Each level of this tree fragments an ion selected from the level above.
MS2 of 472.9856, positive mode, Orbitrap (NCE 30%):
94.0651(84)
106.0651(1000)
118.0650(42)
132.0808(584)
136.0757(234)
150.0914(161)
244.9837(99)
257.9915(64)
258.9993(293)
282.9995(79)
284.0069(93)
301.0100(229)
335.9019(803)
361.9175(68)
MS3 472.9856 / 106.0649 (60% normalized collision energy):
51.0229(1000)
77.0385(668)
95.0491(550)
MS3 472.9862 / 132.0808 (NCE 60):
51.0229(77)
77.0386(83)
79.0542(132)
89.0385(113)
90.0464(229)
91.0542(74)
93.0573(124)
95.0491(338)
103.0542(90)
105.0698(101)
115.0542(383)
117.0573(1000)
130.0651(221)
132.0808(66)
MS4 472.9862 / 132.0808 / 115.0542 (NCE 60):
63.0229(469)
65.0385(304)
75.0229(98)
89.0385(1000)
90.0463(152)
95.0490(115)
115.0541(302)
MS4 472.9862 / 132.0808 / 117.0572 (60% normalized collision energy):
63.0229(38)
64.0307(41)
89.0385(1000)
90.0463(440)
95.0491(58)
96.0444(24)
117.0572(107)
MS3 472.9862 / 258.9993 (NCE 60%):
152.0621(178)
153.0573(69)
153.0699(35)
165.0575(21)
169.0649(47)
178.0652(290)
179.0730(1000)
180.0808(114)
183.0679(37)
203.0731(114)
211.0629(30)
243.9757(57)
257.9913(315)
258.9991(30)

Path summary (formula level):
C21H19Br2N2O+, minus C14H11Br2NO gives C7H8N+
C21H19Br2N2O+, minus C12H9Br2NO gives C9H10N+, minus H3N gives C9H7+
C21H19Br2N2O+, minus C12H9Br2NO gives C9H10N+, minus CH3 gives C8H7N+
C21H19Br2N2O+, minus C8H9BrNO gives C13H10BrN+
{"adduct": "[M+H]+", "formula": "C21H18Br2N2O", "class": "Benzene and substituted derivatives / Biphenyls and derivatives", "smiles": "OC(CNc1ccccc1)Cn1c2ccc(Br)cc2c2cc(Br)ccc21", "name": "P7C3"}
